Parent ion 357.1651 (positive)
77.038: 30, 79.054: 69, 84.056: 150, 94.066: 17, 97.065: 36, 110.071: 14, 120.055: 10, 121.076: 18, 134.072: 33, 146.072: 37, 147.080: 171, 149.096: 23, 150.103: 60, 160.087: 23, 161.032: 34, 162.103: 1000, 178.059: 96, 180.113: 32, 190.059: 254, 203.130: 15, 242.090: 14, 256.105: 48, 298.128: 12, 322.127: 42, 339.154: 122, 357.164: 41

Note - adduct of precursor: [M+H]+. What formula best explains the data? C15H19F3N6O. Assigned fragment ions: 339.154 C15H18F3N6+; 256.105 C12H13F3N3+; 190.059 C7H7F3N3+; 178.059 C6H7F3N3+; 162.103 C9H12N3+; 150.103 C8H12N3+; 84.056 C3H6N3+; 79.054 C6H7+. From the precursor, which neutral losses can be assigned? H2O (water) to 339.154. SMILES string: N(CC1CC(c2nncn2C)CC1O)c1cc(C(F)(F)F)nc(C)n1. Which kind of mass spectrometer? Bruker timsTOF Pro 2. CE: 40 eV. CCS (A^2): 180.2.
